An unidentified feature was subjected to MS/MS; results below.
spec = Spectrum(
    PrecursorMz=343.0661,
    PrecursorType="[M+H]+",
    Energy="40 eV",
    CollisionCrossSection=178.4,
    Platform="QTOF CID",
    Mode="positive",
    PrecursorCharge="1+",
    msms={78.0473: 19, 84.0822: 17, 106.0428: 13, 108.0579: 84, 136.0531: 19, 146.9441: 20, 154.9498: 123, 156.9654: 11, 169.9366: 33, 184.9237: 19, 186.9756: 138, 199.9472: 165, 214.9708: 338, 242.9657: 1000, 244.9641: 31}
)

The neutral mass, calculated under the [M+H]+ assumption, is 343.0661 - 1.0073 = 342.0588 Da.
Allowing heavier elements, C14H19BrN2O3 fits at +2.7 ppm (RDBE 6).
Assigned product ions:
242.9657 C9H8BrO3+, loss of C5H12N2
214.9708 C8H8BrO2+, loss of C6H12N2O
199.9472 C7H5BrO2+, loss of C7H15N2O
186.9756 C7H8BrO+, loss of C7H12N2O2
169.9366 C6H3BrO+, loss of C8H17N2O2
154.9498 C6H4Br+, loss of C8H16N2O3
108.0579 C7H8O+, loss of C7H12BrN2O2
Structural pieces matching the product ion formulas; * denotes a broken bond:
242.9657 *C(=O)c1cc(OC)c(Br)c(OC)c1
214.9708 *c1cc(OC)c(Br)c(OC)c1
Matched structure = 1-(4-bromo-3,5-dimethoxybenzoyl)piperidin-3-amine, C14H19BrN2O3, COc1cc(C(=O)N2CCCC(N)C2)cc(OC)c1Br
